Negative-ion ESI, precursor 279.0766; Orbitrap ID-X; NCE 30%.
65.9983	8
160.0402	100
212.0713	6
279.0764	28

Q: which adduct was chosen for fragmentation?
[M-H]-
Neutral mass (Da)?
280.0848
Formula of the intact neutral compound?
C16H12N2O3
Sum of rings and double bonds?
12
Class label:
Phenylpropanoids and polyketides > Cinnamic acids and derivatives > Hydroxycinnamic acids and derivatives
Substructure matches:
amide; phenol; nitrile; benzene ring
Molecular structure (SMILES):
N#CC(=Cc1ccc(O)c(O)c1)C(=O)Nc1ccccc1
